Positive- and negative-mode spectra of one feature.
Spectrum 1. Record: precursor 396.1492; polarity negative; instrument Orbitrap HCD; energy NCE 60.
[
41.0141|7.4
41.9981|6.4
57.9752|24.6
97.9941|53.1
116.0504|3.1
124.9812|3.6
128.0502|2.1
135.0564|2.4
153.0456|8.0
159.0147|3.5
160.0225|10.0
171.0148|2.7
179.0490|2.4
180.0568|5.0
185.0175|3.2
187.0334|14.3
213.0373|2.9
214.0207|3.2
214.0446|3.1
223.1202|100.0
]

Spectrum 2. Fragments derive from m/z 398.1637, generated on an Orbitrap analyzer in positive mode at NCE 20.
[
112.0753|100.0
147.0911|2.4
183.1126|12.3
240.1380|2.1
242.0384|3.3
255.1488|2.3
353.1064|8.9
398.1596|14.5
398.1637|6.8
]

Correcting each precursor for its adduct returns 397.1565 from 396.1492 as [M-H]-, 397.1564 from 398.1637 as [M+H]+.
formula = C20H23N5O2S
fragments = from the [M+H]+ precursor, 353.1064 C18H17N4O2S+, 242.0384 C12H8N3OS+, 183.1126 C9H15N2O2+, 112.0753 C6H10NO+
smiles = CN(C)C(=O)N1CCC(C(=O)Nc2ncc(Cc3ccc(C#N)cc3)s2)CC1
